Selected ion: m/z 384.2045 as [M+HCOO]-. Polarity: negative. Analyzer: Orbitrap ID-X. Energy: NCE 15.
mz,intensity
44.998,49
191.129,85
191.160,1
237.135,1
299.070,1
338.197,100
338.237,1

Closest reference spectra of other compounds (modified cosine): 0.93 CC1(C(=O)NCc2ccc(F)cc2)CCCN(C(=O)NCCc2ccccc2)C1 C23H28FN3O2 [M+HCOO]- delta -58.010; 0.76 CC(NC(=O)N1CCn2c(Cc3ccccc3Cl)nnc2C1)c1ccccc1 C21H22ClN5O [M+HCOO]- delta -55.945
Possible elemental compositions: C16H34FNOS2 (-0.8 ppm), C19H25N5O (+1.1 ppm), C17H30N3O2P (-3.7 ppm), C18H30ClN3O (-4.3 ppm); 11 CHNOPSFCl formulas within 5 ppm
Top-ranked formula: C19H25N5O
Structure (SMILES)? Cc1cc(NC2CCN(C(=O)Nc3ccc(C)c(C)c3)CC2)ncn1
